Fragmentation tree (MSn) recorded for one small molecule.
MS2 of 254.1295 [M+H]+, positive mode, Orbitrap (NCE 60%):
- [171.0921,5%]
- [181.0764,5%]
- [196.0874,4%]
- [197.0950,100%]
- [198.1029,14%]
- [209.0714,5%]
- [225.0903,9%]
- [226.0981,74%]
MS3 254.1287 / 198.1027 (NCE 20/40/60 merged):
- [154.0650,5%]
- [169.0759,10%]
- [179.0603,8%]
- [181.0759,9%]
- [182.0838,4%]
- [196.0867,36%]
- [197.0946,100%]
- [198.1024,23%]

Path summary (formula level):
C15H16N3O+, minus C3H4O gives C12H12N3+
1. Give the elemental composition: C15H15N3O
2. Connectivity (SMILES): CCOc1ccc2nc3cc(N)ccc3c(N)c2c1
3. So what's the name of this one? Ethacridine
